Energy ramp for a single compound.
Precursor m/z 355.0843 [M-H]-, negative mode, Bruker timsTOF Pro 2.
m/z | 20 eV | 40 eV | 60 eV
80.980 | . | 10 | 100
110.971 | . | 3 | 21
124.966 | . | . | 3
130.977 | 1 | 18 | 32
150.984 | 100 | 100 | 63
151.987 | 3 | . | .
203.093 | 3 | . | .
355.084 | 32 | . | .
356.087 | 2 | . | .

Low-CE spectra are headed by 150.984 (C5H2F3S-); high-CE spectra are headed by 80.980 (C4HS-).
Fragment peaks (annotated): 150.984 C5H2F3S-, 130.977 C5HF2S-, 110.971 C5FS-, 80.980 C4HS-
Formula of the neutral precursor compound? C15H15F3N4OS
Top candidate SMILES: O=C(NCC1CCCN1c1cccnn1)c1cscc1C(F)(F)F
